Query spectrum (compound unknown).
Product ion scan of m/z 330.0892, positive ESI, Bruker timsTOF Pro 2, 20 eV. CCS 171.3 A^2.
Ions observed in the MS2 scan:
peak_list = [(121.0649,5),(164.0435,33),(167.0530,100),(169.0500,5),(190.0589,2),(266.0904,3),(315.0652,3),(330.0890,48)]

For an [M+H]+ ion, the uncharged species has mass 330.0892 - 1.0073 = 329.0819 Da.
Taking C14H14F3N3OS from the 74 candidates at 10 ppm (+2.9 ppm error, RDBE 8).
How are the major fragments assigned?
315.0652 C13H12F3N3OS+, loss of a methyl radical (CH3)
167.0530 C9H11OS+, loss of C5H4F3N3
164.0435 C5H5F3N3+, loss of C9H10OS
Fragment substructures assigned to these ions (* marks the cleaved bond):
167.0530 *C(C)c1ccc(S(C)=O)cc1
164.0435 *Nc1nccc(C(F)(F)F)n1
Assigned: N-[1-(4-methanesulfinylphenyl)ethyl]-4-(trifluoromethyl)pyrimidin-2-amine / C14H14F3N3OS / C(F)(F)(F)c1ccnc(NC(C)c2ccc(S(C)=O)cc2)n1
